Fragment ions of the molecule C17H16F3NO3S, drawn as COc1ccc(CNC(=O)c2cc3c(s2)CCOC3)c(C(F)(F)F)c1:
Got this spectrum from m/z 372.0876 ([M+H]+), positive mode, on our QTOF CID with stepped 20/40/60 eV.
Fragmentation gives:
109.045,2
137.006,5
141.052,4
166.067,2
167.017,24
189.053,100
352.083,3
372.089,7
CCS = 184.1
